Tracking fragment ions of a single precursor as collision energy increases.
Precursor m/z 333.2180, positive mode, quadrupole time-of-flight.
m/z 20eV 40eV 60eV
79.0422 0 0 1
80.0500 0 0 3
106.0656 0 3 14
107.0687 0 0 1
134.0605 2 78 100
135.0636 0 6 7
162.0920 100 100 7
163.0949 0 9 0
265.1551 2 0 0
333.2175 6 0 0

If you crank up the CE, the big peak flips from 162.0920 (C10H12NO+) to 134.0605 (C8H8NO+).
Question: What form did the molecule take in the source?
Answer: [M+H]+
Question: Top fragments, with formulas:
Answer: 162.0920 C10H12NO+, 134.0605 C8H8NO+, 106.0656 C7H8N+
Question: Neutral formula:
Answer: C19H28N2O3
Question: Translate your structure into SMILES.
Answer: CCC(OC1CCCC1)C(=O)NC1CCCOC1c1ccncc1
